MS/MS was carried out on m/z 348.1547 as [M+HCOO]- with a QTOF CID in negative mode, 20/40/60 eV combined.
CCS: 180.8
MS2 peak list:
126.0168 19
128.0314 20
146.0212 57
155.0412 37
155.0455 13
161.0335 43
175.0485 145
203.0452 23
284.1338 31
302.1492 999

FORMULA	C14H20F3N3O
GROUPS	alcohol, tertiary amine, aniline nitrogen, pyridine, piperidine, trifluoromethyl
SMILES	OC(CNc1cccc(C(F)(F)F)n1)CN1CCCCC1
